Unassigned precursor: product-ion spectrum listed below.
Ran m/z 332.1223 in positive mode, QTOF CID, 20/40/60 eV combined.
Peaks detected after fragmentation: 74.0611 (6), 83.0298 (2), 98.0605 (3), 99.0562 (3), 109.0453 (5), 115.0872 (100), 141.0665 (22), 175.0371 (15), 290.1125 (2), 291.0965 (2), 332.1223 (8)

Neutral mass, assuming [M+H]+: 332.1223 - 1.0073 = 331.1150 Da.
Of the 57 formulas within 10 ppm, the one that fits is C14H16F3N3O3 (+2.0 ppm, RDBE 7).
Main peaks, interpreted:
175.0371 C8H6F3O+, loss of C6H11N3O2
115.0872 C5H11N2O+, loss of C9H6F3NO2
74.0611 C3H8NO+, loss of C11H9F3N2O2
Bond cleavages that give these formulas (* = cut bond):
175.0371 *Cc1cccc(OC(F)(F)F)c1
115.0872 *N1CC(NC(C)=O)C1
74.0611 *C(*)NC(C)=O
Which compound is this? 3-acetamido-N-{[3-(trifluoromethoxy)phenyl]methyl}azetidine-1-carboxamide, C14H16F3N3O3, SMILES CC(=O)NC1CN(C(=O)NCc2cccc(OC(F)(F)F)c2)C1.
